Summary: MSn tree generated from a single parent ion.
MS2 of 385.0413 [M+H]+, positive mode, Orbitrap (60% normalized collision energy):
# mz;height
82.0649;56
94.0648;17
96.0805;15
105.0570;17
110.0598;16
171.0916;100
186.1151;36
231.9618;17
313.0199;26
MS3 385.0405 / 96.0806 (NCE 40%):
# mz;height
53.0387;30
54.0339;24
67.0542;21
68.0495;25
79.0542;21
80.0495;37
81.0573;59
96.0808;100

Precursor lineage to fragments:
C15H18IN2O2+, minus C9H8INO2 gives C6H10N+
Q: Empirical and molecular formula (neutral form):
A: C15H17IN2O2
Q: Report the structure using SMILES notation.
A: O=C1C(N2CCOCC2)=CCCN1c1ccc(I)cc1
